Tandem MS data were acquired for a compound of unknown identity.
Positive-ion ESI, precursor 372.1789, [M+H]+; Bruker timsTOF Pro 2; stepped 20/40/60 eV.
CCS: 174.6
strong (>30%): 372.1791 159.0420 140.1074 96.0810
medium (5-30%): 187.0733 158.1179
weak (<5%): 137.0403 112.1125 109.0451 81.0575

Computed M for [M+H]+: 372.1789 - 1.0073 = 371.1716
Taking C19H24F3NO3 from the 61 candidates at 10 ppm (+2.1 ppm error, RDBE 7).
With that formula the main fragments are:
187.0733 C10H10F3+, loss of C9H15NO3
159.0420 C8H6F3+, loss of C11H19NO3
158.1179 C8H16NO2+, loss of C11H9F3O
140.1074 C8H14NO+, loss of C11H11F3O2
96.0810 C6H10N+, loss of C13H15F3O3
The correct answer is 3-(1-{2-methyl-3-[3-(trifluoromethyl)phenyl]propanoyl}piperidin-3-yl)propanoic acid, C19H24F3NO3, SMILES CC(Cc1cccc(C(F)(F)F)c1)C(=O)N1CCCC(CCC(=O)O)C1.
